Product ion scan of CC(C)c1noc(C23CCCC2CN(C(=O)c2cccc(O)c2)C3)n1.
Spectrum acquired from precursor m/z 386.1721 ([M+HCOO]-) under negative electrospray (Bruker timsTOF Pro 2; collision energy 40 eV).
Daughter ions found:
176.083 100
186.057 2
187.064 21
228.105 2
255.114 11
271.110 18
296.106 2
297.112 32
297.160 3
340.166 41
